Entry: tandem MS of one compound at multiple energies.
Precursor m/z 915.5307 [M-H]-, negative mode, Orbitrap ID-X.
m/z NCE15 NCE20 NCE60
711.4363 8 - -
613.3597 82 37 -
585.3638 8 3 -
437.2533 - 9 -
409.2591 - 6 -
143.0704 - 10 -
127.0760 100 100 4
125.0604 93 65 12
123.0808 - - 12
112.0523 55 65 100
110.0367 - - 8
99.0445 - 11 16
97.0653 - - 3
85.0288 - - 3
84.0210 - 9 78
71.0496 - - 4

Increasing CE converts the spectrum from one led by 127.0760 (C7H11O2-) to one led by 112.0523 (C6H8O2-).
fragments: 613.3597 C32H53O11-; 127.0760 C7H11O2-; 125.0604 C7H9O2-; 123.0808 C8H11O-; 112.0523 C6H8O2-; 99.0445 C5H7O2-; 84.0210 C4H4O2-
formula: C47H80O17
np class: Polyketides; Polyethers
smiles: COC1CC(OC2CC(C3OC(C)(O)C(C)CC3C)OC2C2(C)CCC(C3(C)CCC4(CC(O)C(C)C(C(C)C5OC(O)(CC(=O)O)C(C)C(OC)C5OC)O4)O3)O2)OC(C)C1OC
main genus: Actinomadura
